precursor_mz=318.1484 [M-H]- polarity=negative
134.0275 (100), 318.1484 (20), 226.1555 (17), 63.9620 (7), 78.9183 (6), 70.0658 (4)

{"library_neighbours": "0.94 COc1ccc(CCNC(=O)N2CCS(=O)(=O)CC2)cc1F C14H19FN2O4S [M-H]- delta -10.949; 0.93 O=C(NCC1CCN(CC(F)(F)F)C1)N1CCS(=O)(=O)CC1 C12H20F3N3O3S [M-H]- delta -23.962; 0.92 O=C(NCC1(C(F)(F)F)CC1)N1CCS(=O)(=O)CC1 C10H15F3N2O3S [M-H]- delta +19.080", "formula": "C13H25N3O4S", "smiles": "CC1(C)COCCN1CCNC(=O)N1CCS(=O)(=O)CC1", "instrument": "Orbitrap ID-X", "collision_energy": "NCE 20"}
